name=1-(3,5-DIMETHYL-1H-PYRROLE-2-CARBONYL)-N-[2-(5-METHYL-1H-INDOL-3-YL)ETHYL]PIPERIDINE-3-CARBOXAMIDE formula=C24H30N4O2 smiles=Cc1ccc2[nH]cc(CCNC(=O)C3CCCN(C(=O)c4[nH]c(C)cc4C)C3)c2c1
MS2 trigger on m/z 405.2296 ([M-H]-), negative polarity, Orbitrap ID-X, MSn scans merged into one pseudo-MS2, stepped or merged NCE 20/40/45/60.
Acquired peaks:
high: [41.998 [CNO-]; 58.030 [C2H4NO-]; 94.066 [C6H8N-]; 127.088 [C6H11N2O-]; 137.072 [C7H9N2O-]; 284.177 [C17H22N3O-]]
mid: [98.061 [C5H8NO-]; 110.061 [C6H8NO-]; 119.061 [C7H7N2-]; 267.150 [C17H19N2O-]; 405.229 [C24H29N4O2-]]
low: [64.019 [C4H2N-]; 310.156 [C18H20N3O2-]]
